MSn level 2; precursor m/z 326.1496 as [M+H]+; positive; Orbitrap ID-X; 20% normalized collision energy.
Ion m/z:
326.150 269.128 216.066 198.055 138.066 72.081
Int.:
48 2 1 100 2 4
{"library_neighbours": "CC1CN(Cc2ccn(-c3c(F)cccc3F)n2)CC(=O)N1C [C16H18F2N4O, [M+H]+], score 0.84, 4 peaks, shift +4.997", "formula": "C18H19N3O3", "fragments": "198.055 C12H8NO2+, 72.081 C4H10N+", "smiles": "CC1CN(C(=O)c2cccc(Oc3ccccn3)c2)CC(=O)N1C"}
